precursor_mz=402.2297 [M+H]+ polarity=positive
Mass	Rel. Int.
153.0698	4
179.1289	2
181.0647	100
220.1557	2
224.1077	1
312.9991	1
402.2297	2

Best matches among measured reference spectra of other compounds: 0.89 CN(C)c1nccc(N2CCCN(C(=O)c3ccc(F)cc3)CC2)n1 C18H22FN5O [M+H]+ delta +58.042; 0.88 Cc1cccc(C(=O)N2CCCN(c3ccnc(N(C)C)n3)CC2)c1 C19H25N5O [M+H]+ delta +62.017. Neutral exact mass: 401.2216. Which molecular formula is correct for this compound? C24H27N5O. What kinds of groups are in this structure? amide, benzene ring, piperazine, pyrimidine. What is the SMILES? CCNc1cc(C)nc(N2CCN(C(=O)c3ccc(-c4ccccc4)cc3)CC2)n1. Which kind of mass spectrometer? Orbitrap ID-X. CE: NCE 45.
